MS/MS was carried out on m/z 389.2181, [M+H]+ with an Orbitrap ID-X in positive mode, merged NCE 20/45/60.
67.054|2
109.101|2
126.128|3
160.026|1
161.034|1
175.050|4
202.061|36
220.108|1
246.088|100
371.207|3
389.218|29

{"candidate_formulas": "C20H28N4O4 (-0.6 ppm), C16H32F3N2O3P (+1.4 ppm), C21H29FN4S (+2.9 ppm), C13H25FN10O3 (+3.4 ppm), C11H27F3N10S (+3.9 ppm); 36 CHNOPSFCl formulas within 5 ppm", "formula": "C20H28N4O4", "precursor_ion": "C20H29N4O4+", "groups": "alcohol, urea, benzene ring, morpholine", "smiles": "C1COCCN1c1nc2ccc(NC(=O)NCC3(O)CCCCCC3)cc2o1", "name": "1-[(1-hydroxycycloheptyl)methyl]-3-[2-(morpholin-4-yl)-1,3-benzoxazol-6-yl]urea"}
